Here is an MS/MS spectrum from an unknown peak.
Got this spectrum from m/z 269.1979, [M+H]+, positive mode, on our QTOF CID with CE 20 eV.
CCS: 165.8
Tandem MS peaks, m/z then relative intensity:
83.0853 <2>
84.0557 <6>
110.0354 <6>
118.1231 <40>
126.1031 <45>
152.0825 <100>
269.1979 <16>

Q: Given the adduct [M+H]+, what is the neutral mass? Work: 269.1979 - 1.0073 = 268.1906 Da.
Neutral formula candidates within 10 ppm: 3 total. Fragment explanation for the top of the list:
C10H25FN4O3 -1.7 ppm, 70%
C13H24N4O2 +2.6 ppm, 100%
C8H25ClN8 +5.8 ppm, 73%
Fragments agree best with C13H24N4O2, which has 4 rings plus double bonds and a +2.6 ppm error.
So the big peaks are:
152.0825 C7H10N3O+, loss of C6H15NO
126.1031 C6H12N3+, loss of C7H13NO2
118.1231 C6H16NO+, loss of C7H9N3O
110.0354 C4H4N3O+, loss of C9H21NO
84.0557 C3H6N3+, loss of C10H19NO2
Correct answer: CCCn1nccc1NC(=O)NC(CO)C(C)(C)C with formula C13H24N4O2
